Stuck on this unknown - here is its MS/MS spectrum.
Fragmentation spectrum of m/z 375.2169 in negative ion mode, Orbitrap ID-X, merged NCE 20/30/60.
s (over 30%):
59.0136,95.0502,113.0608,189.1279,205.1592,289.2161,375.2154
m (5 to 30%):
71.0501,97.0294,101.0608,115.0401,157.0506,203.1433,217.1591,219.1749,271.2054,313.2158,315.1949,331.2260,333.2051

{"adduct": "[M-H]-", "neutral_mass": "376.2250", "precursor_ion": "C22H31O5-", "fragments": "205.1592 C14H21O-; 189.1279 C13H17O-; 113.0608 C6H9O2-; 95.0502 C6H7O-; 59.0136 C2H3O2-", "diagnostic_ions": "59.0136 = acetate or sugar cross-ring ion", "formula": "C22H32O5", "rdbe": "7", "class": "Lipids and lipid-like molecules > Prenol lipids > Diterpenoids", "np_class": "Terpenoids / Diterpenoids", "groups": "carboxylic acid; ester; ketone", "smiles": "CC(=O)OCC(=CC(=O)O)CCC1C(C)=CC(=O)C2C(C)(C)CCCC12C", "name": "16-Acetoxy-6-oxo-7,13-labdadien-15-oic acid"}
